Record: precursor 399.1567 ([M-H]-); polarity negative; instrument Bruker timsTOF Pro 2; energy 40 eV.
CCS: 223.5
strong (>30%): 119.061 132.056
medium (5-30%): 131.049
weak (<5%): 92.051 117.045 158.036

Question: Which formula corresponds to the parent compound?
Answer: C22H20N6O2
Question: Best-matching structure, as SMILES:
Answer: N(C(=O)Nc1ccccc1)c1ccc(-c2noc(C3CCc4cn[nH]c4C3)n2)cc1
